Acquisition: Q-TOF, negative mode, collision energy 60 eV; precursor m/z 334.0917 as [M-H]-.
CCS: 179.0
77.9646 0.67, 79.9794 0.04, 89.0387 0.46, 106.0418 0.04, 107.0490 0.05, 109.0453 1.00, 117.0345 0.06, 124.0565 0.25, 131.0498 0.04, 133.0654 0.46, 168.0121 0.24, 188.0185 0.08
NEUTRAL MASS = 335.0991
FORMULA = C17H18FNO3S
GROUPS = sulfonamide; benzene ring; aryl fluoride
SMILES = Cc1ccc(S(=O)(=O)NCC2CCOc3ccccc32)c(F)c1
